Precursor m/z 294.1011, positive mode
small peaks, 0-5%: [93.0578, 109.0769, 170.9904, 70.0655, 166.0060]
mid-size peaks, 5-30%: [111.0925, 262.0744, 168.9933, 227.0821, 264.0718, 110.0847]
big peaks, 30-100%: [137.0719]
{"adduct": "[M+H]+", "neutral_mass": "293.0931", "formula": "C14H16ClN3O2", "smiles": "c1cc(Cl)cc(NC(=O)c2c(C)nn(C)c2C)c1OC", "name": "N-(5-chloro-2-methoxyphenyl)-1,3,5-trimethyl-1H-pyrazole-4-carboxamide", "instrument": "Bruker timsTOF Pro 2", "collision_energy": "40 eV", "ccs": "172.3"}
